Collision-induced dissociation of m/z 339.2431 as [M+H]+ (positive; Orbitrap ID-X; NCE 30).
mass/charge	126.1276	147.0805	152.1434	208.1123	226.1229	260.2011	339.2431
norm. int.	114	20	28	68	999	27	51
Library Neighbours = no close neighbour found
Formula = C22H30N2O
Precursor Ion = C22H31N2O+
Class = Benzene and substituted derivatives / Phenylbutylamines
Groups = alcohol; tertiary amine; benzene ring; pyridine; piperidine
Smiles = CC1CCCC(C)N1CCCC(O)(c1ccccc1)c1ccccn1
Name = Pirmenol
